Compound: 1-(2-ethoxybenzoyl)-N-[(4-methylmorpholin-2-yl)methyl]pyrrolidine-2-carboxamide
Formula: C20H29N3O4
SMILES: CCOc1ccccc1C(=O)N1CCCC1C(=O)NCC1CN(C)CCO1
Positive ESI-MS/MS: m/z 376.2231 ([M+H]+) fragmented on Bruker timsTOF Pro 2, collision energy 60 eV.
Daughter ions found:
77.0390 5
91.0550 6
93.0342 15
93.0708 9
103.0552 13
121.0292 100
121.0659 55
131.0502 22
149.0609 23
Ion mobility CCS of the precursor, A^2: 183.0
